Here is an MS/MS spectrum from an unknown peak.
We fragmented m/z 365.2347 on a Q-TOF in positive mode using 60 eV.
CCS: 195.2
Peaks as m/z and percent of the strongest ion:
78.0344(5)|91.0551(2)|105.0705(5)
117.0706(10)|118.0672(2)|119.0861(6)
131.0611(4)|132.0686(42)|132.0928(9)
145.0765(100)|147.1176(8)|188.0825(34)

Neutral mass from [M+H]+: 365.2347 - 1.0073 = 364.2274 Da.
Elemental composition C22H28N4O (+3.1 ppm, RDBE 11), picked from 28 formulas within 10 ppm.
So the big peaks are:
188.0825 C10H10N3O+, loss of C12H19N
145.0765 C9H9N2+, loss of C13H20N2O
132.0928 C10H12+, loss of C12H17N4O
132.0686 C8H8N2+, loss of C14H21N2O
117.0706 C9H9+, loss of C13H20N4O
We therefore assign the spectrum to CN(Cc1ccc(C(C)(C)C)cc1)C(=O)NCCc1cn2ccccc2n1, a compound of formula C22H28N4O.
